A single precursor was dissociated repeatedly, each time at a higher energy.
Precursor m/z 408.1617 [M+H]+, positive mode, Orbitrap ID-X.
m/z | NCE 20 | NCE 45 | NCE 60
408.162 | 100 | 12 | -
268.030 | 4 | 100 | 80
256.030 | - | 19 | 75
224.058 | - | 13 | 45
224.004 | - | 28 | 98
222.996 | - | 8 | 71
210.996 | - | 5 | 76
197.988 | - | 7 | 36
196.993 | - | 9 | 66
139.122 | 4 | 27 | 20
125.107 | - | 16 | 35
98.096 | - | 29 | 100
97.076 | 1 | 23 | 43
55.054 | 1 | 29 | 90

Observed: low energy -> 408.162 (C19H27ClN5OS+) base peak; high energy -> 98.096 (C6H12N+) base peak.
What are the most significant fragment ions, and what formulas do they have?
268.030 C11H11ClN3OS+; 256.030 C10H11ClN3OS+; 224.004 C9H7ClN3S+; 197.988 C7H5ClN3S+; 139.122 C8H15N2+; 125.107 C7H13N2+; 98.096 C6H12N+; 97.076 C5H9N2+
Neutral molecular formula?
C19H26ClN5OS
Deduced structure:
Clc1nc(N2CCOCC2)c2sc(CN3CCN(CC4CC4)CC3)cc2n1
